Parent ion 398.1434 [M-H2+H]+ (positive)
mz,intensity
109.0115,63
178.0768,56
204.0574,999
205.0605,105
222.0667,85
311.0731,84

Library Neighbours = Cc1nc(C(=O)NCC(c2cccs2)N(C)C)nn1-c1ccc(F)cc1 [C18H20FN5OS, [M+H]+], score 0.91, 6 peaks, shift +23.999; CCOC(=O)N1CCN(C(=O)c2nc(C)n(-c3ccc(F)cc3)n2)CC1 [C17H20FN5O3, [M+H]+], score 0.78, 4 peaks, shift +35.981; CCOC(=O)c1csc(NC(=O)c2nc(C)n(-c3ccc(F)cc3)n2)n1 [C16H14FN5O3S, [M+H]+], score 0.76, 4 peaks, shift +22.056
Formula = C20H22FN5OS
Fragments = 204.0574 C10H7FN3O+; 178.0768 C9H9FN3+
Smiles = Cc1nc(C(=O)NCC(c2cccs2)N2CCCC2)nn1-c1ccc(F)cc1
Name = 1-(4-fluorophenyl)-5-methyl-N-[2-(pyrrolidin-1-yl)-2-(thiophen-2-yl)ethyl]-1H-1,2,4-triazole-3-carboxamide
Instrument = Bruker timsTOF Pro 2
Collision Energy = 40 eV
Ccs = 198.6
